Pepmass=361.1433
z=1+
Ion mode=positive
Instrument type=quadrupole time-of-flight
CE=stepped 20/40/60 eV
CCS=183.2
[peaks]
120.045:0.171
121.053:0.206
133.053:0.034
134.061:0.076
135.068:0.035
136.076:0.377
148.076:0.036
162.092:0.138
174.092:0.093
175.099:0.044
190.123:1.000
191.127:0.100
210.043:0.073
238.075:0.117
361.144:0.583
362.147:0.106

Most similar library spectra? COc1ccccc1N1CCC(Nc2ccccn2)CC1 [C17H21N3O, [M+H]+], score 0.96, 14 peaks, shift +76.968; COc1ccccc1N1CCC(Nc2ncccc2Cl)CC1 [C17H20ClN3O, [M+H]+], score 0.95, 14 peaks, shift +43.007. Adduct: [M+H]+. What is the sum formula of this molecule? C18H21ClN4O2. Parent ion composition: C18H22ClN4O2+. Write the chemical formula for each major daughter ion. 238.075 C11H13ClN3O+, 190.123 C12H16NO+, 162.092 C10H12NO+, 136.076 C8H10NO+, 120.045 C7H6NO+. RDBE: 10. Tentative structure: COc1ccccc1N1CCC(Nc2ncc(C(N)=O)cc2Cl)CC1. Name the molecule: 5-chloro-6-{[1-(2-methoxyphenyl)piperidin-4-yl]amino}pyridine-3-carboxamide.
